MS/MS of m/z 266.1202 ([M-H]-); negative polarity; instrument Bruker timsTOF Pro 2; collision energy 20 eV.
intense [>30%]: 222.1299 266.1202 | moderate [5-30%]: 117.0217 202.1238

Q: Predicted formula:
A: C14H18FNO3
Q: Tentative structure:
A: CCC(C)(CC)NC(=O)c1ccc(C(=O)O)cc1F
Q: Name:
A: 3-fluoro-4-[(3-methylpentan-3-yl)carbamoyl]benzoic acid
